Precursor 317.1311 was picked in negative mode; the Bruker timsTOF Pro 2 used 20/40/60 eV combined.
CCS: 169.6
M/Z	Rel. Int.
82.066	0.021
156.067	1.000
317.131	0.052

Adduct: [M-H]-
Possible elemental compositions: C19H23ClO2 (-0.9 ppm), C14H20F2N2O4 (-2.3 ppm), C14H23ClF4O (+3.2 ppm), C8H24FN6O2PS (-6.1 ppm), C10H22N8S2 (-7.9 ppm); 45 CHNOPSFCl formulas within 10 ppm
Assigned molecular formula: C14H20F2N2O4
Any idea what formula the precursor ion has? C14H19F2N2O4-
Label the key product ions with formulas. 156.067 C7H10NO3-
What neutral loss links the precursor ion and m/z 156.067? C7H9F2NO
Double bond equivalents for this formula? 5
Give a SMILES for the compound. CC1(CNC(=O)N2CC3COCC3(C(=O)O)C2)CC(F)(F)C1
